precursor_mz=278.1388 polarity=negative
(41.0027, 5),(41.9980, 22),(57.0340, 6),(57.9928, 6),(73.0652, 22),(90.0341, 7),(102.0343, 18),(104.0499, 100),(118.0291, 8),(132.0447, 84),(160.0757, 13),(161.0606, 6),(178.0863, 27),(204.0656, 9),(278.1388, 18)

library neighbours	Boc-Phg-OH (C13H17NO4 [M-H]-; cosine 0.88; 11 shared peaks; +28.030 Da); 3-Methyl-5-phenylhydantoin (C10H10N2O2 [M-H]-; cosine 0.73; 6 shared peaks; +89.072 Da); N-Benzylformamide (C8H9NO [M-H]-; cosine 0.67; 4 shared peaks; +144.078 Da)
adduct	[M-H]-
formula	C15H21NO4
neutral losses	C5H8O2 (a Boc group, as isobutene + CO2) to 178.0863
smiles	CC(C)(C)OC(=O)N(CCC(=O)O)Cc1ccccc1
instrument	Orbitrap ID-X
collision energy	NCE 30%
